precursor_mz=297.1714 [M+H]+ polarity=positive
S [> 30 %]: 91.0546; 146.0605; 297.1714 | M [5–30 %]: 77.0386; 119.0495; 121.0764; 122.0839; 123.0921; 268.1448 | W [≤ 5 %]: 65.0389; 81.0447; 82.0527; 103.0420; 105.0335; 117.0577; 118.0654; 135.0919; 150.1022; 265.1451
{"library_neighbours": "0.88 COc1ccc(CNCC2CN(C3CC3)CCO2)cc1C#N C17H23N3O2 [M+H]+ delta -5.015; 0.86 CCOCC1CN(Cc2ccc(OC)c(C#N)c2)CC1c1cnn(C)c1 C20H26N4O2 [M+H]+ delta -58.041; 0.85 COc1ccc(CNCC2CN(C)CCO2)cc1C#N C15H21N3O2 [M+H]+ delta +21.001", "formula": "C17H20N4O", "groups": "methoxy, secondary amine, nitrile, benzene ring, imidazole", "smiles": "COc1ccc(CNCC2CCCn3ccnc32)cc1C#N", "instrument": "Bruker timsTOF Pro 2", "collision_energy": "20/40/60 eV combined", "ccs": "171.3"}
